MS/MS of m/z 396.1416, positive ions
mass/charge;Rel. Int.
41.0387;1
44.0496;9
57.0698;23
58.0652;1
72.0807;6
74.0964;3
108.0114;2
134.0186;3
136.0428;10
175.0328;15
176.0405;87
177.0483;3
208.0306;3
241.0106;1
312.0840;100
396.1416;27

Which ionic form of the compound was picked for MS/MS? [M+H]+. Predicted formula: C18H25N3O3S2. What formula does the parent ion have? C18H26N3O3S2+. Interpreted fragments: 312.0840 C13H18N3O2S2+, 176.0405 C9H8N2S+, 57.0698 C4H9+. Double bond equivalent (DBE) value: 8. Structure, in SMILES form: CCC(C)C(=O)Nc1nc(-c2ccc(S(=O)(=O)N(CC)CC)cc2)cs1. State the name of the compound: FASN-IN-1. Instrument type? Orbitrap ID-X. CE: stepped or merged NCE 20/30/60.
